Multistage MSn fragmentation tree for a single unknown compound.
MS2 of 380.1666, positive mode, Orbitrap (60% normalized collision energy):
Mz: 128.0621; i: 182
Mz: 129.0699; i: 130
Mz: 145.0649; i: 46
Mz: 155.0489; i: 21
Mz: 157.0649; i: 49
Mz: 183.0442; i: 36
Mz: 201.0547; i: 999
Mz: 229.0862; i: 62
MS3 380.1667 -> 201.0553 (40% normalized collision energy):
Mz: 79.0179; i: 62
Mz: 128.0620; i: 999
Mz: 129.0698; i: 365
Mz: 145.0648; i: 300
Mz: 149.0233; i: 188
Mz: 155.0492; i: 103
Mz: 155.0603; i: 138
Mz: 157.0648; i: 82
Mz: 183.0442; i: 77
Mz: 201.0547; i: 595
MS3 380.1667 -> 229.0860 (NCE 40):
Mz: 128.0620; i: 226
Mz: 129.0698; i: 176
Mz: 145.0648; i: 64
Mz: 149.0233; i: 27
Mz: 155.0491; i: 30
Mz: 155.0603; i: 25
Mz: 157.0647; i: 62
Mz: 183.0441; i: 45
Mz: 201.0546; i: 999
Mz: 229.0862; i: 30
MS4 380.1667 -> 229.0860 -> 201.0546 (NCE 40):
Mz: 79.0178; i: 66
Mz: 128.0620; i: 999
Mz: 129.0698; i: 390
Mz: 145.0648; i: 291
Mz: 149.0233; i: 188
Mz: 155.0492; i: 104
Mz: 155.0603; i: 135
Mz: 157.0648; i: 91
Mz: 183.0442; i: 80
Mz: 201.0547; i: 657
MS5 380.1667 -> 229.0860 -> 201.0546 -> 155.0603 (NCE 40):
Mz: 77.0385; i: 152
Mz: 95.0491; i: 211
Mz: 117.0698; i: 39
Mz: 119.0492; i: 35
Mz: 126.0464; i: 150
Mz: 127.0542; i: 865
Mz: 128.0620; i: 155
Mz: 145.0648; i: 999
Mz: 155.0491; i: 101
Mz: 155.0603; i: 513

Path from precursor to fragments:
C20H24F2NO4+ -(C6H11F2NO)-> C14H13O3+ -(C2H4)-> C12H9O3+
adduct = [M+H]+
formula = C20H23F2NO4
smiles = CCOC(=O)c1ccc(-c2ccc(CN3CCC(O)(C(F)F)CC3)o2)cc1
